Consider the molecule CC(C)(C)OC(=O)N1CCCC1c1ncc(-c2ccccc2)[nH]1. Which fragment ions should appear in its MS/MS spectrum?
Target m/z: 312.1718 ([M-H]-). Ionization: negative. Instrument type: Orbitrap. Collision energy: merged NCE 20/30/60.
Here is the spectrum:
41.9981/37%
57.0340/3%
143.0607/8%
157.0763/2%
182.0840/7%
183.0918/5%
184.0870/7%
195.0923/8%
210.1033/13%
212.1190/55%
238.0984/33%
312.1712/100%
